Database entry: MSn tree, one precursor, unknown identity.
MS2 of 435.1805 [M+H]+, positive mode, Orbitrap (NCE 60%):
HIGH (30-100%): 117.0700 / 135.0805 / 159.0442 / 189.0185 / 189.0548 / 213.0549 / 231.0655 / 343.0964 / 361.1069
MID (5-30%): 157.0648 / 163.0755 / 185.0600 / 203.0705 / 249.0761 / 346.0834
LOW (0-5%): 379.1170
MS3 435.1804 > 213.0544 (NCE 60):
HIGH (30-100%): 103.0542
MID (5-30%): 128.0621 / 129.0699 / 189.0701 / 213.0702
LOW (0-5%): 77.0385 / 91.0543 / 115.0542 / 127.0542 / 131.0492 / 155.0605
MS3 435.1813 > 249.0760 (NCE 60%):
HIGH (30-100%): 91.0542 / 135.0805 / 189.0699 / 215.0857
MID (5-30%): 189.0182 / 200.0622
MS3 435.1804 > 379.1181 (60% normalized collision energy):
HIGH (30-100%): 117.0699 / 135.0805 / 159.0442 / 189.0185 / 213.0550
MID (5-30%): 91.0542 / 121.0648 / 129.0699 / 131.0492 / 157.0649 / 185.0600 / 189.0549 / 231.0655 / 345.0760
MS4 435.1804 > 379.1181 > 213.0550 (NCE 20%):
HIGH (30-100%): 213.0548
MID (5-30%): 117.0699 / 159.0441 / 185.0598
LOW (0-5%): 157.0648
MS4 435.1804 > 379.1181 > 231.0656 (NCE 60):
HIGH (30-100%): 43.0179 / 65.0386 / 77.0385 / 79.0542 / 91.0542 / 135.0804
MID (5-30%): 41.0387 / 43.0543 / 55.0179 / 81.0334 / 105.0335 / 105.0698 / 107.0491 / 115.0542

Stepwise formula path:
C26H27O6+ -(C13H18O3)-> C13H9O3+
C26H27O6+ -(C4H8)-> C22H19O6+ -(C9H10O3)-> C13H9O3+
Predicted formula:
C26H26O6
Molecular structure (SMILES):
COc1cc(O)ccc1-c1coc2c(CC=C(C)C)c3c(c(O)c2c1=O)C=CC(C)(C)O3
